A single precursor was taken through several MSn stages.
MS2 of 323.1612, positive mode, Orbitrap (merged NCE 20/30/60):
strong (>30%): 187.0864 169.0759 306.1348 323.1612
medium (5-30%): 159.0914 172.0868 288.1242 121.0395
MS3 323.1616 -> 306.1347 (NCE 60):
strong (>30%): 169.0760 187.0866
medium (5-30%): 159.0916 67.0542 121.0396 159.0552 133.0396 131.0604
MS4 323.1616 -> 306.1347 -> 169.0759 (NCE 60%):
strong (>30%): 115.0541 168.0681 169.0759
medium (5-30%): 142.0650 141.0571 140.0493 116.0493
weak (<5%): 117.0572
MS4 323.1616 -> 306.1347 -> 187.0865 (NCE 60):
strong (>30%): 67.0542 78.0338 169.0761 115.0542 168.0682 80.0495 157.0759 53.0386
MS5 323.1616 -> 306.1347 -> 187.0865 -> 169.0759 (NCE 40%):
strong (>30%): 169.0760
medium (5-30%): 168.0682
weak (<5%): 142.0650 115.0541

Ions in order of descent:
C17H19N6O+ -(H3N)-> C17H16N5O+ -(C6H7N3O)-> C11H9N2+
C17H19N6O+ -(H3N)-> C17H16N5O+ -(C6H5N3)-> C11H11N2O+ -(H2O)-> C11H9N2+
- By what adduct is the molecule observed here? [M+H]+
- Provide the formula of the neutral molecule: C17H18N6O
- Write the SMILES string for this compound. NC(=O)c1cnccc1N1CCC(c2nnc3ccccn23)CC1
